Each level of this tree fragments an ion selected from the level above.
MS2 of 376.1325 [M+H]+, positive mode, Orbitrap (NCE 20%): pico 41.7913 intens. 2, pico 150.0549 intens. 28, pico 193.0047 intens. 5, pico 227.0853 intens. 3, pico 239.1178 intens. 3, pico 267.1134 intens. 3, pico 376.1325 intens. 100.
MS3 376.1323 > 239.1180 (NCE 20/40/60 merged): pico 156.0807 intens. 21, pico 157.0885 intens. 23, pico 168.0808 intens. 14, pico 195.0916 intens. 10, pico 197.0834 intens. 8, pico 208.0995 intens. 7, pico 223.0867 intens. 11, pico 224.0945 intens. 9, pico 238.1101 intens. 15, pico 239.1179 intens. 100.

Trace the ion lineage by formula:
C18H22N3O4S+ -(C3H7NO3S)-> C15H15N2O+
formula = C18H21N3O4S
smiles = O=S(=O)(NCC)c1ccc2c(c1)N(C(=O)Cc1ccc(OC)cn1)CC2
